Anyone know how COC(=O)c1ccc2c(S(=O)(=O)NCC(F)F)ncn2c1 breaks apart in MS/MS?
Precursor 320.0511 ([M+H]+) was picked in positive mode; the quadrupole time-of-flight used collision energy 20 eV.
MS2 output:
LARGE (above 30% of base peak): 164.035 239.013 [C9H7N2O4S+]
MEDIUM (5-30%): 136.040 175.051
CCS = 165.0
